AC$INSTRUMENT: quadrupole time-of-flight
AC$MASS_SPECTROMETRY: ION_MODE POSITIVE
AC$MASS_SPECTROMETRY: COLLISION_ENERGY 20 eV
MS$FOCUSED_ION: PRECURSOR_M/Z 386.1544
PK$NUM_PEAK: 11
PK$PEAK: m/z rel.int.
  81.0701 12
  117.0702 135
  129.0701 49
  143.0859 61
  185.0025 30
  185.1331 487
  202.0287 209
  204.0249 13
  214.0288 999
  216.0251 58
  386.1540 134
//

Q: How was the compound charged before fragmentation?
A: [M+H]+
Q: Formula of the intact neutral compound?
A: C20H23N3O3S
Q: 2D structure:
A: NS(=O)(=O)c1ccc(C(=O)N2CC3(CCCCC3)C2c2ccccc2)nc1
